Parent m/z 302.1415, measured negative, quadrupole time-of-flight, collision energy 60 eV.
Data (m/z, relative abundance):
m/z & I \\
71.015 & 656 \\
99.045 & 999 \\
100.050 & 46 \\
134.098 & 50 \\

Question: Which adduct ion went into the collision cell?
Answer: [M-H]-
Question: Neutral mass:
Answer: 303.1482
Question: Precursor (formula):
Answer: C14H21FNO5-
Question: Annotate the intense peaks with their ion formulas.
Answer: 134.098 C9H12N-; 99.045 C5H7O2-; 71.015 C3H3O2-
Question: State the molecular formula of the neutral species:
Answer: C14H22FNO5
Question: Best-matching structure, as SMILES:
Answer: C1CC(C(=O)O)(C2(O)CCCN(C(=O)OCCCF)C2)C1
